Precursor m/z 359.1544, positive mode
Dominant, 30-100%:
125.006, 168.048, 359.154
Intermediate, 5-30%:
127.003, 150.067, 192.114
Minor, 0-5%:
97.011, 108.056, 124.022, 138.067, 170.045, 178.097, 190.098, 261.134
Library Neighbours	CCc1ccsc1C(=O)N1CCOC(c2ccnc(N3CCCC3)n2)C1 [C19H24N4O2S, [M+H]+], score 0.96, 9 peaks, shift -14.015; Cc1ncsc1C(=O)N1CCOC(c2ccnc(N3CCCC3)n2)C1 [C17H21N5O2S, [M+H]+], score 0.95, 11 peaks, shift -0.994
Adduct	[M+H]+
Candidate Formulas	C18H22N4O2S (+2.2 ppm), C12H22ClF3N6O (-6.8 ppm), C13H20F2N8S (-7.9 ppm), C23H22N2S (-9.1 ppm), C14H18N10S (+9.7 ppm); 77 CHNOPSFCl formulas within 10 ppm
Formula	C18H22N4O2S
Smiles	Cc1ccc(C(=O)N2CCOC(c3ccnc(N4CCCC4)n3)C2)s1
Name	4-(5-methylthiophene-2-carbonyl)-2-[2-(pyrrolidin-1-yl)pyrimidin-4-yl]morpholine
Instrument	Bruker timsTOF Pro 2
Collision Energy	stepped 20/40/60 eV
Ccs	186.5
